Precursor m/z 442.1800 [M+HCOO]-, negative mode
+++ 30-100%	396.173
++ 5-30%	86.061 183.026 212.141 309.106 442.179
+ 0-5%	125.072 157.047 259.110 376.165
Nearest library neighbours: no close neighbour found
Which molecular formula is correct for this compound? C19H25F2N3O4
Identify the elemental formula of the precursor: C20H26F2N3O6-
Annotated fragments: 396.173 C19H24F2N3O4-; 309.106 C15H15F2N2O3-; 212.141 C10H18N3O2-; 183.026 C9H5F2O2-; 86.061 C4H8NO-
SMILES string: O=C(Cc1ccc(OC(F)F)cc1)N1CCC(NC(=O)N2CCOCC2)CC1
Identity: N-(1-{2-[4-(difluoromethoxy)phenyl]acetyl}piperidin-4-yl)morpholine-4-carboxamide
Instrument: Bruker timsTOF Pro 2
Energy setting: stepped 20/40/60 eV
CCS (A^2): 198.0
